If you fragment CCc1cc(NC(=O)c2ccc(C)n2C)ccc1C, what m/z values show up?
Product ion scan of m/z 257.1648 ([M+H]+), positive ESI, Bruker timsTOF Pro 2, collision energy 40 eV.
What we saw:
strong (>30%): 122.061
medium (5-30%): 96.081 94.066 81.058
weak (<5%): 134.097 80.050 77.039 67.055
